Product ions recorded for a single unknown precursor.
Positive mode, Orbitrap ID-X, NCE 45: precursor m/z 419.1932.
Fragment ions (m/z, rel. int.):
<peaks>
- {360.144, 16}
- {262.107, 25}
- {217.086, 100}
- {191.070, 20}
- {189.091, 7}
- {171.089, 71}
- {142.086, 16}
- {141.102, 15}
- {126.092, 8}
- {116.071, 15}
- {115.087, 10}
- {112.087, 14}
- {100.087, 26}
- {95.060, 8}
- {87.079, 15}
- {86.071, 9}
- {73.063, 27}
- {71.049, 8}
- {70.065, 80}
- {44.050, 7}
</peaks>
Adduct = [M+H]+
Formula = C20H26N4O6
Smiles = CCc1cc(=O)oc2cc(OC(C)C(=O)NC(CCCN=C(N)N)C(=O)O)ccc12
Name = EiM08-08824
